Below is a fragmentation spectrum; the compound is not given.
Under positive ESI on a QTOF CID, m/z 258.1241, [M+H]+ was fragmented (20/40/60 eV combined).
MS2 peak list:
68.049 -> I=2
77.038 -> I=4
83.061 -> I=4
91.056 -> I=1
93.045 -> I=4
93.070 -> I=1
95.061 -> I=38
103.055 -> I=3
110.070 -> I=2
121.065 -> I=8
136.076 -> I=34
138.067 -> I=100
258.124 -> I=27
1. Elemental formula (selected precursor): C14H16N3O2+
2. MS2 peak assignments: 138.067 C6H8N3O+, 136.076 C8H10NO+, 121.065 C8H9O+, 95.061 C5H7N2+, 93.045 C5H5N2+
3. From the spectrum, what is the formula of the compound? C14H15N3O2
4. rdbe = 9
5. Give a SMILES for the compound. Cc1cnc(C(=O)NC2CCCc3occc32)cn1
6. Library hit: 5-methyl-N-(4,5,6,7-tetrahydro-1-benzofuran-4-yl)pyrazine-2-carboxamide
